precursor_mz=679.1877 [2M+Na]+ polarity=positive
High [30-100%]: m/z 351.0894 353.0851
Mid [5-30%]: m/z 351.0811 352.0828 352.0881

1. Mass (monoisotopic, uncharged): 328.0990
2. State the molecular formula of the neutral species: C15H18ClFN2O3
3. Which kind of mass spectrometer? Bruker timsTOF Pro 2
4. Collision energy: stepped 20/40/60 eV
5. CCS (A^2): 247.7
